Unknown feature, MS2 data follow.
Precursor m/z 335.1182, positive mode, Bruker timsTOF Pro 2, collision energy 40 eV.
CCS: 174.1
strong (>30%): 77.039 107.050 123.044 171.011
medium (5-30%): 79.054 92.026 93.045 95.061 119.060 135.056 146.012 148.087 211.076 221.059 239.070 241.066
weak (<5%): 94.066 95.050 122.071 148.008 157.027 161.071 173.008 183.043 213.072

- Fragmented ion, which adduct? [M+H]+
- Monoisotopic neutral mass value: 334.1100
- What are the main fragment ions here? 171.011 C7H7O3S+; 107.050 C7H7O+; 77.039 C6H5+
- Proposed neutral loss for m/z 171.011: C8H12N4
- Notable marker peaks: 77.039 = phenyl
- Neutral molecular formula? C15H18N4O3S
- What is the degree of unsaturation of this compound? 9
- Annotated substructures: methoxy, secondary amine, sulfonamide, benzene ring, pyrimidine
- Enter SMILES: COc1ccc(S(=O)(=O)N2CC(NCc3cncnc3)C2)cc1
